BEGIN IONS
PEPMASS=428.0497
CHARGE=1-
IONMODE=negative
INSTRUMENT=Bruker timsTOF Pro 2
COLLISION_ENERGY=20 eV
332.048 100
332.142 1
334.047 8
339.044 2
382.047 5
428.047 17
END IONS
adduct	[M+HCOO]-
candidate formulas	C25H9N3S (-0.6 ppm), C13H16ClF2N3O4S (-0.8 ppm), C12H13F3N3O6P (+5.5 ppm); 179 CHNOPSFCl formulas within 10 ppm
formula	C13H16ClF2N3O4S
fragments	382.047 C13H15ClF2N3O4S-; 332.048 C12H15ClN3O4S-
groups	sulfonamide; urea; benzene ring; aryl chloride
smiles	O(c1ccc(S(=O)(=O)N2CCCN(C(N)=O)CC2)cc1Cl)C(F)F
